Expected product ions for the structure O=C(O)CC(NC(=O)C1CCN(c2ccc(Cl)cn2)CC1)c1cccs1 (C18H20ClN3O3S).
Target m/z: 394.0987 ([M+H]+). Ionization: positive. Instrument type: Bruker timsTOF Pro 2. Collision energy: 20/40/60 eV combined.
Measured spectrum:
85.011 209 C4H5S+
111.027 55 C6H7S+
111.995 35 C5H3ClN+
113.006 999
129.022 25 C5H6ClN2+
141.022 418 C6H6ClN2+
155.017 306 C7H7O2S+
167.038 87 C8H8ClN2+
193.053 36 C10H10ClN2+
195.069 200 C10H12ClN2+
205.053 45 C11H10ClN2+
223.064 651 C11H12ClN2O+
240.090 218 C11H15ClN3O+
394.100 697 C18H21ClN3O3S+
